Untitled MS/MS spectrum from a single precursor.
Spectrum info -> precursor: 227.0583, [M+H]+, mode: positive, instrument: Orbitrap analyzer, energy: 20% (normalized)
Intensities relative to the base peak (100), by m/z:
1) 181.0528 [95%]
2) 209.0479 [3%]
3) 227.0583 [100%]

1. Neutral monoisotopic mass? 226.0509
2. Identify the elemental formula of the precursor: C10H12ClN2O2+
3. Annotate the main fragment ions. 209.0479 C10H10ClN2O+, 181.0528 C9H10ClN2+
4. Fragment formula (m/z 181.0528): C9H10ClN2+
5. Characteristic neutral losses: H2O (water) to 209.0479, CH2O2 (formic acid (or H2O + CO)) to 181.0528
6. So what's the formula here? C10H11ClN2O2
7. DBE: 6
8. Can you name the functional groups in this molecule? carboxylic acid, pyridine, pyrrolidine, aryl chloride
9. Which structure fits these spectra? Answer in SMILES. O=C(O)c1ccc(Cl)c(N2CCCC2)n1
